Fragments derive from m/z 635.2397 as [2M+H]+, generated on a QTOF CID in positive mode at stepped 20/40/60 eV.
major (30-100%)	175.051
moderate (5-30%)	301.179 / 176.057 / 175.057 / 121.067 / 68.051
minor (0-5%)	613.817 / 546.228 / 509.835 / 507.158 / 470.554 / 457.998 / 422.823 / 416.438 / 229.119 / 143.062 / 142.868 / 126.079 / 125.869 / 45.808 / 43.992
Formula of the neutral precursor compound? C19H15N3O2
Report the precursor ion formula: C38H31N6O4+
Functional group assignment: amide, nitrile, benzene ring, pyridine
Identify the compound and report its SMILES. Cc1ccn(CC(=O)Nc2cccc3ccccc23)c(=O)c1C#N
